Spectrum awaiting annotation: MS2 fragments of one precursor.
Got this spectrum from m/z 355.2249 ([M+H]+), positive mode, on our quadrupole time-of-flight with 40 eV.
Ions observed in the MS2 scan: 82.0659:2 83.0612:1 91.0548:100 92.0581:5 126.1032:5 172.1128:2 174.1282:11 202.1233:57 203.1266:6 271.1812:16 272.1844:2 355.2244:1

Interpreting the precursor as [M+H]+ gives M = 355.2249 - 1.0073, i.e. 354.2176 Da.
10 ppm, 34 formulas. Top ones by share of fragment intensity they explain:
C16H27FN6O2 -0.9 ppm, 99%
C19H26N6O +2.3 ppm, 97%
C16H30N6OS -7.2 ppm, 96%
C19H31FN2OS +9.9 ppm, 90%
Rather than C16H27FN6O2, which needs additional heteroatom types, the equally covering C19H26N6O is selected (+2.3 ppm, RDBE 10).
Breaking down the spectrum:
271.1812 C17H23N2O+, loss of C2H4N4
202.1233 C13H16NO+, loss of C6H11N5
174.1282 C12H16N+, loss of C7H11N5O
91.0548 C7H7+, loss of C12H20N6O; benzyl/tropylium
Interpreted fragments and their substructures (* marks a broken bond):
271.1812 *C1CN(C(=O)C2CCN(Cc3ccccc3)CC2)CC1*
202.1233 *C(=O)C1CCN(Cc2ccccc2)CC1
174.1282 *C1CCN(Cc2ccccc2)CC1
91.0548 *Cc1ccccc1
The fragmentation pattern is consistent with NC1CN(C(=O)C2CCN(Cc3ccccc3)CC2)CC1n1ccnn1, formula C19H26N6O.
